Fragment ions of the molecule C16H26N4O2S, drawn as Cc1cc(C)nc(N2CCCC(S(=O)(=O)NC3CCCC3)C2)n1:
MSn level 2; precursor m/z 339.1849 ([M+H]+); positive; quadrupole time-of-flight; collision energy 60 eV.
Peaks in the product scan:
Ion m/z	rel_int	ion
107.0614	32.2	C6H7N2+
108.0695	4.6	C6H8N2+
109.0775	5.2	C6H9N2+
124.0877	5.7	C6H10N3+
135.0925	4.8	C8H11N2+
136.0878	38.5	C7H10N3+
148.0880	12.6	C8H10N3+
161.0975	5.3
162.1032	100.0	C9H12N3+
176.1192	10.8	C10H14N3+
188.1191	4.3	C11H14N3+
190.1347	22.8	C11H16N3+
CCS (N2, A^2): 178.8
